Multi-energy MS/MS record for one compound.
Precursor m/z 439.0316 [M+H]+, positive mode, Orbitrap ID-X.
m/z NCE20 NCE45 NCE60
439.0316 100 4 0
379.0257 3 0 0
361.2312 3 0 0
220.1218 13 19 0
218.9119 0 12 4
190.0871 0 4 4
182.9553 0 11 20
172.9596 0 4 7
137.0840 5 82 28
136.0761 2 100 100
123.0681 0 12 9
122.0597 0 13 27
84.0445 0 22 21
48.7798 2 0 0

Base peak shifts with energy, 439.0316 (C18H20BrN2O4S+) first, then 136.0761 (C8H10NO+) at the top of the ramp.
Label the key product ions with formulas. 220.1218 C12H16N2O2+, 218.9119 C6H4BrO2S+, 137.0840 C8H11NO+, 136.0761 C8H10NO+, 123.0681 C7H9NO+, 122.0597 C7H8NO+, 84.0445 C4H6NO+. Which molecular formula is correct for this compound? C18H19BrN2O4S. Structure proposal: COc1ccc(N2CC(CNS(=O)(=O)c3ccc(Br)cc3)CC2=O)cc1.
